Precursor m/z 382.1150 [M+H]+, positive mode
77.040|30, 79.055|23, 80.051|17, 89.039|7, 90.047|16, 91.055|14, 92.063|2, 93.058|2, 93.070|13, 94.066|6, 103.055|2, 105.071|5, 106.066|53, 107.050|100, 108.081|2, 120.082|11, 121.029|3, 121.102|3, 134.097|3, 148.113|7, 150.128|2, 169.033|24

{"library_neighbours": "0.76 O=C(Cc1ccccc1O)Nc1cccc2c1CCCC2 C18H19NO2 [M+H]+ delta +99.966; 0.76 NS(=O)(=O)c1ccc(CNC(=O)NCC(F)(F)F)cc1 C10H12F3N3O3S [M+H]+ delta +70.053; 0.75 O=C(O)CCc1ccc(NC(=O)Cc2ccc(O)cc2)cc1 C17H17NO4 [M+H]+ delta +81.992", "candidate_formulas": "C18H23NO4S2 (+2.3 ppm), C13H16ClF4N7 (-3.8 ppm), C17H18F2N3O3P (+6.1 ppm), C8H25Cl2N9S2 (+6.8 ppm), C21H17F2N3S (-8.9 ppm); 131 CHNOPSFCl formulas within 10 ppm", "formula": "C18H23NO4S2", "diagnostic_ions": "77.040 = phenyl", "rdbe": "8", "smiles": "Cc1ccc(S(C)(=O)=O)cc1S(=O)(=O)N1CC2C3C=CC(CC3)C2C1", "name": "4-(5-methanesulfonyl-2-methylbenzenesulfonyl)-4-azatricyclo[5.2.2.0,2,6]undec-8-ene", "instrument": "Bruker timsTOF Pro 2", "collision_energy": "60 eV", "ccs": "183.8"}
